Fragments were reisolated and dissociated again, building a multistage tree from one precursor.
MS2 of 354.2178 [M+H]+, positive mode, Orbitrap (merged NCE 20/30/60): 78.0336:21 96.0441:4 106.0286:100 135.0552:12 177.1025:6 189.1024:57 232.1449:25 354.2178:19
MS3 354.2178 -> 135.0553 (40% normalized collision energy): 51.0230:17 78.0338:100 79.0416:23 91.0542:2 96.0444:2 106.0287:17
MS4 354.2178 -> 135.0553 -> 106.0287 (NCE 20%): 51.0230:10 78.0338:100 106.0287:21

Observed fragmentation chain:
C21H28N3O2+ -(C14H21NO)-> C7H7N2O+ -(CH3N)-> C6H4NO+
Question: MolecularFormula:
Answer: C21H27N3O2
Question: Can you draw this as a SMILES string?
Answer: c1(C)ccc(C)c(OCCNC2CCN(C(=O)c3ccncc3)CC2)c1
